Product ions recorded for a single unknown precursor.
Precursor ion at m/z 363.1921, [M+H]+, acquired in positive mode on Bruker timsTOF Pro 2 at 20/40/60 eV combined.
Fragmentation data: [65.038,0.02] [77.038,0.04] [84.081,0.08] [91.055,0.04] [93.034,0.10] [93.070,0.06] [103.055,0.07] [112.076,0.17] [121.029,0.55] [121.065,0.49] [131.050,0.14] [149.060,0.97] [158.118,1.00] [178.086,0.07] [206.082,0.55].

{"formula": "C19H26N2O5", "smiles": "CCOC(=O)C1CCN(C(=O)CNC(=O)c2ccccc2OCC)CC1"}
